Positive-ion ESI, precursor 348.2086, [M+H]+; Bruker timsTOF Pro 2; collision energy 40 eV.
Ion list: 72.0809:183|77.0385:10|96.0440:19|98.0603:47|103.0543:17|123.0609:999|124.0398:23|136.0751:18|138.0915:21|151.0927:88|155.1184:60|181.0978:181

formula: C19H26FN3O2
fragments: 181.0978 C9H13N2O2+, 155.1184 C8H15N2O+, 151.0927 C10H12F+, 123.0609 C8H8F+, 72.0809 C4H10N+
groups: lactam, urea, benzene ring, aryl fluoride
smiles: CCC(NC(=O)NCC1CC(=O)N(C2CC2)C1)c1ccc(C)c(F)c1
